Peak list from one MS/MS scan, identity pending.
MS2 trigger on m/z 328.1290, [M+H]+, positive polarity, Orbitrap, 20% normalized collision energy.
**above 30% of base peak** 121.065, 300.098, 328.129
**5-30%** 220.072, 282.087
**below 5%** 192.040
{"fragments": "300.098 C15H14N3O4+; 282.087 C15H12N3O3+; 121.065 C8H9O+", "neutral_losses": "C2H4 (ethylene) to 300.098; C2H6O (ethanol) to 282.087", "formula": "C17H17N3O4", "rdbe": "11", "smiles": "CCOC(=O)c1c[nH]c2c(cnn2Cc2ccc(OC)cc2)c1=O"}
